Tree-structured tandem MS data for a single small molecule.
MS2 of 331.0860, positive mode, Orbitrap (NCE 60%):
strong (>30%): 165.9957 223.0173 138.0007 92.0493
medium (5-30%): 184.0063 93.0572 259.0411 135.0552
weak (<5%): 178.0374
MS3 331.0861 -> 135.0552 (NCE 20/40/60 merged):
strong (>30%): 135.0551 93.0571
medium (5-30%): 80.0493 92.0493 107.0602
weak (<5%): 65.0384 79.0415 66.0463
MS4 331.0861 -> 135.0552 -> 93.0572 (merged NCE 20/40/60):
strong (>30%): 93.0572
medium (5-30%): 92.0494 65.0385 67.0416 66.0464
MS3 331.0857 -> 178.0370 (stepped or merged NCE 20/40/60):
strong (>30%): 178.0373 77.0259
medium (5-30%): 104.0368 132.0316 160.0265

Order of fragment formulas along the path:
C15H15N4O3S+ -(C8H8N2O2S)-> C7H7N2O+ -(CNO)-> C6H7N+
Adduct	[M+H]+
Formula	C15H14N4O3S
Smiles	Cn1c(=O)c2cc(C(=O)NCc3cccnc3)sc2n(C)c1=O
